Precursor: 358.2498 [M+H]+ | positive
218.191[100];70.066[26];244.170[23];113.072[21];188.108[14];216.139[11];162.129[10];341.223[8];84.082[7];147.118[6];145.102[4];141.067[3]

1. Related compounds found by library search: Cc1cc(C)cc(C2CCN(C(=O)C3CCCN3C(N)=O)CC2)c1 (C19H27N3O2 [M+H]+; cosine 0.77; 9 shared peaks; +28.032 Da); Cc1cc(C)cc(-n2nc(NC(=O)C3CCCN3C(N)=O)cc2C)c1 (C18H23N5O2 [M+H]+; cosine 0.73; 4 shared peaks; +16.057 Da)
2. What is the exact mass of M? 357.2416
3. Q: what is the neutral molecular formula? C21H31N3O2
4. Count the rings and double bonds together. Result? 8
5. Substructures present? amide; urea; benzene ring; piperidine; pyrrolidine
6. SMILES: CC(C)(C)c1ccc(C2CCN(C(=O)C3CCCN3C(N)=O)CC2)cc1
7. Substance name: (2S)-2-[4-(4-tert-butylphenyl)piperidine-1-carbonyl]pyrrolidine-1-carboxamide
8. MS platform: Bruker timsTOF Pro 2
9. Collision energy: 40 eV
10. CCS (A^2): 201.3
